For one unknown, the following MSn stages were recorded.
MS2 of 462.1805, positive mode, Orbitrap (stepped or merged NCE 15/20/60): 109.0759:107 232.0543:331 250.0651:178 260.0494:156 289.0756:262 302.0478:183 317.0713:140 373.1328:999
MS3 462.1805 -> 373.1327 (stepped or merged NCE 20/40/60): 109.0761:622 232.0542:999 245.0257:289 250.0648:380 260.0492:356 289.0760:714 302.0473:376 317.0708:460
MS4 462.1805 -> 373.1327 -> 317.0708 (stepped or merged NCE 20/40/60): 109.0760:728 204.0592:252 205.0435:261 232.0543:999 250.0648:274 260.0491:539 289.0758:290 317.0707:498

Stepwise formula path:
C21H28N5O5S+ -(C3H7NO2)-> C18H21N4O3S+ -(C4H8)-> C14H13N4O3S+
1. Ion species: [M+H]+
2. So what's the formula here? C21H27N5O5S
3. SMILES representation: Cc1n[nH]c(C)c1Cc1sc2c(c1C(=O)N1CC(O)CO1)c(=O)n(C)c(=O)n2CC(C)C
4. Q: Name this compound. AR-C155858
